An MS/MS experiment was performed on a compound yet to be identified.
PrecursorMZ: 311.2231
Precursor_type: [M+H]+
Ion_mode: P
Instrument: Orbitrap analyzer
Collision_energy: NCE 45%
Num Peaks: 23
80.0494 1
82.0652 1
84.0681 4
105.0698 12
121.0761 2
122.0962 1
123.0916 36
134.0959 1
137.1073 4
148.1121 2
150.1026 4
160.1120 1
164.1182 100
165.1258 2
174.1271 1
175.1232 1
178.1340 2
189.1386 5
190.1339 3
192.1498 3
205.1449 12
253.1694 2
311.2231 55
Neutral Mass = 310.2157
Formula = C19H26N4
Smiles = C1CN(c2nc(C)nc(C)c2C)CCN1CCc1ccccc1
